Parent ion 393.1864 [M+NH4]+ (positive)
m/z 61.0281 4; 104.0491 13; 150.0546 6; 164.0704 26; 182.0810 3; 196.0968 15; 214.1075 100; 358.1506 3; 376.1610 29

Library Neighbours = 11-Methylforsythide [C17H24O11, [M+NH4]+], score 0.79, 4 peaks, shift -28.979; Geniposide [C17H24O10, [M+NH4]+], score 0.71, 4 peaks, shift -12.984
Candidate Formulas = C16H25NO9 (-1.0 ppm), C10H26N5O8P (+1.8 ppm), C13H25F3N3O4P (-2.4 ppm), C13H22F5N5S (+2.6 ppm), C9H21F3N9O2P (+4.8 ppm); 41 CHNOPSFCl formulas within 5 ppm
Formula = C16H25NO9
Class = Organooxygen compounds
Np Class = Amino acids and Peptides > Amino acid glycosides
Smiles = COC1CC(OC2OC(CO)C(O)C(O)C2O)C(=CC#N)C(O)C1OC
Name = Simmondsin
Reported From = Simmondsia chinensis
Instrument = Orbitrap ID-X
Collision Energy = NCE 15%
